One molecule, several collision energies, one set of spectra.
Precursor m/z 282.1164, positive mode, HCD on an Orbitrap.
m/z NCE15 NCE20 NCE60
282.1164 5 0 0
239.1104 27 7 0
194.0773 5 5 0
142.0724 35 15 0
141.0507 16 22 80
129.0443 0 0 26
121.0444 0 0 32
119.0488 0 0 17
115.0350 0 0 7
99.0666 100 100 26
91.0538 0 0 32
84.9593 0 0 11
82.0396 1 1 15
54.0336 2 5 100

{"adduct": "[M+H]+", "fragments": "239.1104 C11H13F2N4+; 142.0724 C4H8N5O+; 141.0507 C8H7F2+; 121.0444 C8H6F+; 99.0666 C3H7N4+; 91.0538 C7H7+; 82.0396 C3H4N3+", "formula": "C12H13F2N5O", "smiles": "CC(c1ccc(F)c(F)c1)n1cc(CNC(N)=O)nn1"}
